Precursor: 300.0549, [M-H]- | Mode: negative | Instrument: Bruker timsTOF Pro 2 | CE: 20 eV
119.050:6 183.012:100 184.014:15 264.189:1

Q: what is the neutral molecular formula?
C12H15NO6S
Suggested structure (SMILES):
COC(=O)C(CO)NS(=O)(=O)c1ccc2c(c1)CCO2
